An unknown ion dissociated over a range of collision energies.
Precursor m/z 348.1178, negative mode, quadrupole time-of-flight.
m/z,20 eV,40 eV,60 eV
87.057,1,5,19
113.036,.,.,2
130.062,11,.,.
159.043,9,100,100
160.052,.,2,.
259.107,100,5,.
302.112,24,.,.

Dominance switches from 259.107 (C12H14F3N2O-) to 159.043 (C8H6F3-) across the collision energy range.
Which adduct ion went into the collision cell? [M+HCOO]-. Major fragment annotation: 302.112 C13H15F3N3O2-, 259.107 C12H14F3N2O-, 159.043 C8H6F3-, 130.062 C4H8N3O2-, 87.057 C3H7N2O-. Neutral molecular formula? C13H16F3N3O2. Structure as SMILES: CC(NC(N)=O)C(=O)NCCc1ccc(C(F)(F)F)cc1.
